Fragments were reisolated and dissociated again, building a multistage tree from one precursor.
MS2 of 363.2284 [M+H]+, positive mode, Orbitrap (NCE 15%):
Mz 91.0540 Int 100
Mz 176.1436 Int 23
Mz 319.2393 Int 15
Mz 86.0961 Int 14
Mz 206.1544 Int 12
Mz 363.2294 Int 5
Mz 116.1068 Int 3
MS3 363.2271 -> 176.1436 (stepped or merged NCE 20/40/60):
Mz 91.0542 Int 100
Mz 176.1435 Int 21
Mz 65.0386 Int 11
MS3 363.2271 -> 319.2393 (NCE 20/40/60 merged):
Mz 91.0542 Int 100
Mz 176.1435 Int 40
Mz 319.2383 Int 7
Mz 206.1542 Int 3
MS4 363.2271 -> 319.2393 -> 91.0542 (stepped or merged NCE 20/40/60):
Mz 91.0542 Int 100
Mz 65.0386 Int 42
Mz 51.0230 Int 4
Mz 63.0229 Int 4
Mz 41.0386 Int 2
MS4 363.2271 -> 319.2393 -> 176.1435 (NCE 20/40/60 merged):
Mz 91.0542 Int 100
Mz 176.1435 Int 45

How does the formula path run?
C20H31N2O4+ -(C8H13NO4)-> C12H18N+
C20H31N2O4+ -(CO2)-> C19H31N2O2+ -(C12H24N2O2)-> C7H7+
C20H31N2O4+ -(CO2)-> C19H31N2O2+ -(C7H13NO2)-> C12H18N+
What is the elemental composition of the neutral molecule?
C20H30N2O4
What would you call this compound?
calpeptin
Resolved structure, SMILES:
N(C(=O)OCc1ccccc1)C(CC(C)C)C(=O)NC(C=O)CCCC
